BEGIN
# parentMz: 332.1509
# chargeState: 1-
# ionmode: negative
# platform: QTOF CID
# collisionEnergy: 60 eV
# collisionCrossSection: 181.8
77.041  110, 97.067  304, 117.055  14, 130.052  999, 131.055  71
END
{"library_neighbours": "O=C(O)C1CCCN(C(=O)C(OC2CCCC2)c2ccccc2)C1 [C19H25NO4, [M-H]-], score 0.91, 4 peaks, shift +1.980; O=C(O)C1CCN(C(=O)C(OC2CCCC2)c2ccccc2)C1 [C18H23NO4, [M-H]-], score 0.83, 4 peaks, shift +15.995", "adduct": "[M-H]-", "neutral_mass": "333.1576", "formula": "C18H23NO5", "precursor_ion": "C18H22NO5-", "fragments": "130.052 C5H8NO3-; 97.067 C6H9O-; 77.041 C6H5-", "smiles": "O=C(O)C1CN(C(=O)C(OC2CCCC2)c2ccccc2)CCO1"}
